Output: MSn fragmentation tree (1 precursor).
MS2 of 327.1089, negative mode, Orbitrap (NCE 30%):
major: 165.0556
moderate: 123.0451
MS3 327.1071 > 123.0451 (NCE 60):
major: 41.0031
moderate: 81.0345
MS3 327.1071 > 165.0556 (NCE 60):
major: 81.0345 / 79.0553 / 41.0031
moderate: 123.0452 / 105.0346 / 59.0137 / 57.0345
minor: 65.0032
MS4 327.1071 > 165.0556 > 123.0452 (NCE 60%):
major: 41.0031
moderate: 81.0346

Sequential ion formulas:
C15H19O8- -(C8H12O6)-> C7H7O2-
C15H19O8- -(C6H10O5)-> C9H9O3- -(C2H2O)-> C7H7O2-
Q: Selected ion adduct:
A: [M-H]-
Q: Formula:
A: C15H20O8
Q: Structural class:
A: Organic oxygen compounds > Organooxygen compounds > Carbohydrates and carbohydrate conjugates
Q: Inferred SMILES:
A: CC(=O)c1c(C)cc(OC2OC(CO)C(O)C(O)C2O)cc1O
